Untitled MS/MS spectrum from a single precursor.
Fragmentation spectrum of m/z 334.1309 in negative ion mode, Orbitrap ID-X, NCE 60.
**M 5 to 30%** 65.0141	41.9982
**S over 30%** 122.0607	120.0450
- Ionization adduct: [M-H]-
- Enter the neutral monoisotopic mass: 335.1382
- Ion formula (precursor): C18H16N5O2-
- Annotate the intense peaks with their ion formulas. 122.0607 C7H8NO-, 120.0450 C7H6NO-, 41.9982 CNO-
- What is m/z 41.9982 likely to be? CNO-
- Neutral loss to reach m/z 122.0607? C11H8N4O
- Do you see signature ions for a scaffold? 41.9982 = cyanate
- Suggest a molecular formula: C18H17N5O2
- What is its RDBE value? 13
- Anyone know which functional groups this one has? amide; phenol; aniline nitrogen; benzene ring; pyrimidine
- Best-matching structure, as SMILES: Cc1ccc(O)cc1Nc1ccnc(Nc2cccc(C(N)=O)c2)n1
- Library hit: Lck inhibitor 2
